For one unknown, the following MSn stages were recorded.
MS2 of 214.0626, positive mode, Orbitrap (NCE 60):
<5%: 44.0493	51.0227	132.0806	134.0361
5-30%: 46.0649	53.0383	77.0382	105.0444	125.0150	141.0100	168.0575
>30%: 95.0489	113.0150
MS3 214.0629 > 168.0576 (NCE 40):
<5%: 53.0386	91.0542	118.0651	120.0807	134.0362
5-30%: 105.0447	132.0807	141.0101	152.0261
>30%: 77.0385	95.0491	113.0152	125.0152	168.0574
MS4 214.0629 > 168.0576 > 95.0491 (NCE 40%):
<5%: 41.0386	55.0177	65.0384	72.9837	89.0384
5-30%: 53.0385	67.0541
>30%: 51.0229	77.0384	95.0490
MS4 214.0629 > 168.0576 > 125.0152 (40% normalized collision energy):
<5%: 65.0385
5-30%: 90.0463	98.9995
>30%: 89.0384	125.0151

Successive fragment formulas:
C10H13ClNO2+ -(CH2O2)-> C9H11ClN+ -(C2H5N)-> C7H6Cl+
Adduct: [M+H]+
Formula: C10H12ClNO2
Smiles: CN(C)C(C(=O)O)c1ccccc1Cl
